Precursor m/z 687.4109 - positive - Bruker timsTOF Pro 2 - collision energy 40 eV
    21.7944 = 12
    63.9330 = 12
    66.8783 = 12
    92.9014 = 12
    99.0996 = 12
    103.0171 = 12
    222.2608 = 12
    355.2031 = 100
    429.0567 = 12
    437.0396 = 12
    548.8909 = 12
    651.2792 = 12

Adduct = [2M+Na]+
Formula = C19H28N2O3
Fragments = 103.0171 C7H3O+
Smiles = COc1ccc(C(=O)N2CCCN(CC3CCC(C)O3)CC2)cc1
